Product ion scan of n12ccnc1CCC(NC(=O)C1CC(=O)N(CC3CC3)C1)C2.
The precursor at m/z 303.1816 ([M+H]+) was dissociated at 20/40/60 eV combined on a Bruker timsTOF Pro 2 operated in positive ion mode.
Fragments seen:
peakList = {81.0450: (4, "C4H5N2+"), 82.0526: (3, "C4H6N2+"), 95.0607: (5, "C5H7N2+"), 106.0532: (4, "C6H6N2+"), 119.0610: (6, "C7H7N2+"), 121.0764: (28, "C7H9N2+"), 138.1039: (3, "C7H12N3+"), 139.0871: (5, "C7H11N2O+"), 192.1136: (3, "C10H14N3O+"), 220.1095: (19, "C11H14N3O2+"), 232.1084: (8, "C12H14N3O2+"), 303.1822: (100, "C16H23N4O2+")}
Collision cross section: 166.8
